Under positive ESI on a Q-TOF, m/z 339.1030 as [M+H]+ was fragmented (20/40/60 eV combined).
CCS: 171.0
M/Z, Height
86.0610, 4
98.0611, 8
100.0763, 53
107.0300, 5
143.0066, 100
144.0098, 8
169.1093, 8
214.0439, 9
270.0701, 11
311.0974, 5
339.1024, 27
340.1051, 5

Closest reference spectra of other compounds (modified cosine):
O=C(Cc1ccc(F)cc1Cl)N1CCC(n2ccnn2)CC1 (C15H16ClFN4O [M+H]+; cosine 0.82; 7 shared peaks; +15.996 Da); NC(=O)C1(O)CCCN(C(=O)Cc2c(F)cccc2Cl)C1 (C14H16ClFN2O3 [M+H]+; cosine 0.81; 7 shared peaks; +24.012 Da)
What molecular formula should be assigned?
C15H16ClFN4O2
In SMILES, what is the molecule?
O=C(Cc1c(F)cccc1Cl)N1CCOC(Cn2ccnn2)C1
